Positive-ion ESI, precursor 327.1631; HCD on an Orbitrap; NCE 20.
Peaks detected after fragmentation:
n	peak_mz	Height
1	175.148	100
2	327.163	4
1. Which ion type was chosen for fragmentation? [M+H]+
2. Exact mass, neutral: 326.1565
3. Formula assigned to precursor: C18H23N4S+
4. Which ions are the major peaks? 175.148 C13H19+
5. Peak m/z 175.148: C13H19+
6. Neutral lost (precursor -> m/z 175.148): C5H4N4S
7. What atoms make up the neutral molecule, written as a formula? C18H22N4S
8. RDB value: 10
9. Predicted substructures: thioether, benzene ring, imidazole, pyrimidine
10. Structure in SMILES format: CC(C)(C)c1cc(C)c(CSc2ncnc3nc[nH]c23)c(C)c1
